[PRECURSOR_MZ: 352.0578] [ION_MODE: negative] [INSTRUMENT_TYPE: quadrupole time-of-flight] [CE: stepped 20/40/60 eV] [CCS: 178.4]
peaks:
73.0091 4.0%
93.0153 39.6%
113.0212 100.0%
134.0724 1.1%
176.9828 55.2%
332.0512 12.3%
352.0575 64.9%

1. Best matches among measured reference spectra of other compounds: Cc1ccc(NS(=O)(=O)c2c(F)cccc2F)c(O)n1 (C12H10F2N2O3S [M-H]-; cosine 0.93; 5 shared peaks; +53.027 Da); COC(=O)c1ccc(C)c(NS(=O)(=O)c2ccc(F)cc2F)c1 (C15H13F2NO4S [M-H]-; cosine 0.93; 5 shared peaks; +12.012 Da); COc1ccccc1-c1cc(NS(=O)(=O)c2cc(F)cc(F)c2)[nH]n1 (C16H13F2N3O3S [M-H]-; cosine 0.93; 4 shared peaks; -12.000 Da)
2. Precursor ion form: [M-H]-
3. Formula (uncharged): C15H13F2N3O3S
4. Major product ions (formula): 332.0512 C15H11FN3O3S-; 176.9828 C6H3F2O2S-; 113.0212 C6H3F2-
5. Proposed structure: Cc1ccc(-c2n[nH]c(NS(=O)(=O)c3cc(F)ccc3F)c2C)o1
